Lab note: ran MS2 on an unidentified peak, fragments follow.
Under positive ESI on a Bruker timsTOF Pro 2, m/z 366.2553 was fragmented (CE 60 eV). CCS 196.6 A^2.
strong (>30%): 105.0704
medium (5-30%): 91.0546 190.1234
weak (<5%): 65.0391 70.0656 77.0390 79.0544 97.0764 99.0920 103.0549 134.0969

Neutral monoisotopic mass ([M+H]+): 366.2553 - 1.0073 = 365.2480 Da
formula_candidates=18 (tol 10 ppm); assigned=C23H31N3O; error=+3.6 ppm; rdbe=10
Diagnostic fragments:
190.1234 C12H16NO+, loss of C11H16N2
105.0704 C8H9+, loss of C15H23N3O
99.0920 C5H11N2+, loss of C18H21NO
91.0546 C7H7+, loss of C16H25N3O; benzyl/tropylium
79.0544 C6H7+, loss of C17H25N3O
Conclusion: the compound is Cc1ccccc1CC(=O)NCCCN1CCN(Cc2ccccc2)CC1, formula C23H31N3O.
